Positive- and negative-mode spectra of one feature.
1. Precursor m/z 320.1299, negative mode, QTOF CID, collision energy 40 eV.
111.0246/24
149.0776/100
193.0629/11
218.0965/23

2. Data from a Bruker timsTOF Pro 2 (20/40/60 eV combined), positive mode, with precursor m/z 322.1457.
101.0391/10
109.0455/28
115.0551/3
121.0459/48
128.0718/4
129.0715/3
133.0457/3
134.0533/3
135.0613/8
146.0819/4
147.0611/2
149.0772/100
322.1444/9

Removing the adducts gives 321.1372 from 320.1299 as [M-H]-, 321.1384 from 322.1457 as [M+H]+.
- Give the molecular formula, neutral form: C17H20FNO4
- Fragment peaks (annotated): from the [M-H]- precursor, 149.0776 C10H10F-
- Translate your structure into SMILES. O=C(O)CC1CN(C(=O)C2(c3ccc(F)cc3)CCC2)CCO1
- What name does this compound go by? 2-{4-[1-(4-fluorophenyl)cyclobutanecarbonyl]morpholin-2-yl}acetic acid
